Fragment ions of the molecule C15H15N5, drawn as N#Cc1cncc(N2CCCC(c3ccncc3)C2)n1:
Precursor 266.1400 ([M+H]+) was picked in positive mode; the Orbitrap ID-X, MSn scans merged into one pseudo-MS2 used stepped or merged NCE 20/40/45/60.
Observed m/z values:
intense [> 30 %]:
120.0807 [C8H10N+] / 266.1402 [C15H16N5+]
moderate [5–30 %]:
77.0134 [C4HN2+] / 79.0417 [C5H5N+] / 93.0573 [C6H7N+] / 103.0542 [C8H7+] / 104.0495 [C7H6N+] / 105.0573 [C7H7N+] / 117.0572 [C8H7N+] / 118.0651 [C8H8N+] / 130.0651 [C9H8N+] / 132.0807 [C9H10N+] / 146.0963 [C10H12N+] / 147.0664 [C7H7N4+]
faint [≤ 5 %]:
77.0385 [C6H5+] / 80.0494 [C5H6N+] / 89.0385 [C7H5+] / 95.0491 / 106.0398 [C5H4N3+]
